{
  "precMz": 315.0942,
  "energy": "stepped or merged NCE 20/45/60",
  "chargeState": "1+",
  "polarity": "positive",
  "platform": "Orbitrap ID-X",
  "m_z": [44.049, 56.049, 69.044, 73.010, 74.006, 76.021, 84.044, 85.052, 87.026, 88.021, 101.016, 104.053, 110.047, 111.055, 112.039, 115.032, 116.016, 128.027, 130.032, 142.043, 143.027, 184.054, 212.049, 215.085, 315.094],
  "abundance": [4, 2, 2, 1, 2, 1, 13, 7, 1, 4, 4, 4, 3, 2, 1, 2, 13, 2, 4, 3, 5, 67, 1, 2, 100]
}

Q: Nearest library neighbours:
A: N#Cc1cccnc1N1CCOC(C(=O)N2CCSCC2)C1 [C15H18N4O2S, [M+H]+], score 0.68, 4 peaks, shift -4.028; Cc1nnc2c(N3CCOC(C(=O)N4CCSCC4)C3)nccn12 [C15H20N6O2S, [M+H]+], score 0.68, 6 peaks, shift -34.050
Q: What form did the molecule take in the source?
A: [M+H]+
Q: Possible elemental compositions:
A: C12H18N4O2S2 (-0.6 ppm), C11H20ClFN2O3S (+0.6 ppm), C17H12F2N2O2 (+0.8 ppm), C7H10F4N8O2 (+2.0 ppm); 34 CHNOPSFCl formulas within 5 ppm
Q: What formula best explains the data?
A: C12H18N4O2S2
Q: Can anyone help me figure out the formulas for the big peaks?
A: 184.054 C7H10N3OS+; 143.027 C5H7N2OS+; 130.032 C5H8NOS+; 116.016 C4H6NOS+; 84.044 C4H6NO+
Q: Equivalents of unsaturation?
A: 6
Q: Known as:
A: 4-(3-methyl-1,2,4-thiadiazol-5-yl)-2-(thiomorpholine-4-carbonyl)morpholine
Q: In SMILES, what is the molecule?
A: Cc1nsc(N2CCOC(C(=O)N3CCSCC3)C2)n1
